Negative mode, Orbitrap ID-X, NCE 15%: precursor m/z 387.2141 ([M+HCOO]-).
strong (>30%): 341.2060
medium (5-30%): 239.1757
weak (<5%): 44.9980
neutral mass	342.2155
formula	C17H30N2O5
precursor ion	C18H31N2O7-
fragments	239.1757 C13H23N2O2-, 44.9980 CHO2-
class	Oxirane carboxylic acids and derivatives
groups	ester, amide, epoxide
smiles	CCOC(=O)C1OC1C(=O)NC(CC(C)C)C(=O)NCCC(C)C
name	Aloxistatin
